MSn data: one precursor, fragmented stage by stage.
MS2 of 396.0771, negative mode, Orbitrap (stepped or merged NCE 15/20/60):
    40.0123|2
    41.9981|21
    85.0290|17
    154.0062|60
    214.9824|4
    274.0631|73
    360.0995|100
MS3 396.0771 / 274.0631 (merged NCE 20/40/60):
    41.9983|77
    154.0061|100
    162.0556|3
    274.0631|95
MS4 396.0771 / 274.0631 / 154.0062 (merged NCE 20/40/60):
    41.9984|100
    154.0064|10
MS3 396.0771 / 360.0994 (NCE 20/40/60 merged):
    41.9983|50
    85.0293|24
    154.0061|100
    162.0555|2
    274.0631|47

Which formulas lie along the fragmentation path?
C19H20Cl2NO4-, minus C4H7ClO2 gives C15H13ClNO2-, minus C8H8O gives C7H5ClNO-
C19H20Cl2NO4-, minus ClH gives C19H19ClNO4-
- Selected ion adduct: [M+Cl]-
- Provide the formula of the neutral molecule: C19H20ClNO4
- Name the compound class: Benzenoids > Benzene and substituted derivatives > Phenoxyacetic acid derivatives
- Chemical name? bezafibrate
- Deduced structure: CC(C)(Oc1ccc(CCNC(=O)c2ccc(Cl)cc2)cc1)C(=O)O
